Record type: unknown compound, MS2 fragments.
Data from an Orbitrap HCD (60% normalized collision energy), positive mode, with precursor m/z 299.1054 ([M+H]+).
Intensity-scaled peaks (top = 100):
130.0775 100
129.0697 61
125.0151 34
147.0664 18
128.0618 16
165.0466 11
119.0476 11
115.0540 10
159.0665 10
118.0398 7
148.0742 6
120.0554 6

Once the [M+H]+ adduct is accounted for, M = 299.1054 - 1.0073 = 298.0981 Da.
Exam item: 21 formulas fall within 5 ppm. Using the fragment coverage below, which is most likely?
C16H15ClN4 -1.3 ppm, 100%
C11H12F2N6O2 -2.9 ppm, 88%
C12H16FN4O2P -4.6 ppm, 96%
Most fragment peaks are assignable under C16H15ClN4, so it is kept (-1.3 ppm, RDBE 11).
Interpreting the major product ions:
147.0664 C7H7N4+, loss of C9H9Cl
130.0775 C10H10+, loss of C6H6ClN4
129.0697 C10H9+, loss of C6H7ClN4
128.0618 C10H8+, loss of C6H8ClN4
125.0151 C7H6Cl+, loss of C9H10N4; chlorobenzyl
Interpreted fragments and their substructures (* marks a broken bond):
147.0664 *CN(*)c1ncnc2[nH]ccc12
125.0151 *C(*)c1ccc(Cl)cc1
The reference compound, Clc1ccc(C2CCCN2c2ncnc3[nH]ccc23)cc1, has the formula C16H15ClN4.
